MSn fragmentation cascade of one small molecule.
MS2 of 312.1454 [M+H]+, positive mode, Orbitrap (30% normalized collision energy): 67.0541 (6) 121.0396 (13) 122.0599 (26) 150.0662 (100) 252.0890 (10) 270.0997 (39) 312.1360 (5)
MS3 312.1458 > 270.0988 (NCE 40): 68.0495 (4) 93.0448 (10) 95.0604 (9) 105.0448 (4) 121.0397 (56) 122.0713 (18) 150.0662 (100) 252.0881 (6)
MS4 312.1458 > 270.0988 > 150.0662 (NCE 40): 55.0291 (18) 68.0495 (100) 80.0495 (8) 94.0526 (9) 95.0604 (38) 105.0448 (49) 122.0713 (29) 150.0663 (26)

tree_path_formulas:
C16H18N5O2+ -(C3H6)-> C13H12N5O2+ -(C6H4N2O)-> C7H8N3O+
What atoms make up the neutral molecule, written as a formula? C16H17N5O2
Structure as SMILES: CC(C)n1nc(-c2ccco2)cc1NC(=O)Cc1cncnc1
